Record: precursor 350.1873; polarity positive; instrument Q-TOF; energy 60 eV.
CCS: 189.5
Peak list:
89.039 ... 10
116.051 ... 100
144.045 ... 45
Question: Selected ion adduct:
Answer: [M+H]+
Question: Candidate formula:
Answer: C21H23N3O2
Question: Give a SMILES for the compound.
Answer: COc1cccc(NC2CCN(C(=O)c3ccc4cc[nH]c4c3)CC2)c1
